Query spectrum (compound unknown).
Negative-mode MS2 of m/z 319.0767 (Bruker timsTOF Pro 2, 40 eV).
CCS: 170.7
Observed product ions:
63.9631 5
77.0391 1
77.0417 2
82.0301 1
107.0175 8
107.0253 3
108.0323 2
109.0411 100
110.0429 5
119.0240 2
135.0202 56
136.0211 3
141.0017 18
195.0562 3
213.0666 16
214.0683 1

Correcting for [M-H]-, the parent compound comes out at 319.0767 + 1.0073 = 320.0840 Da.
Elemental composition C15H16N2O4S (+2.8 ppm, RDBE 9), picked from 80 formulas within 10 ppm.
Assigned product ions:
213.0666 C12H9N2O2-, loss of C3H6O2S
195.0562 C12H7N2O-, loss of C3H8O3S
141.0017 C6H5O2S-, loss of C9H10N2O2
135.0202 C6H3N2O2-, loss of C9H12O2S
109.0411 C5H5N2O-, loss of C10H10O3S
107.0175 C3H7O2S-, loss of C12H8N2O2
63.9631 O2S-, loss of C15H15N2O2
Candidate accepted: CC(C)S(=O)(=O)c1ccccc1C(=O)Nc1cccnc1O, C15H16N2O4S.
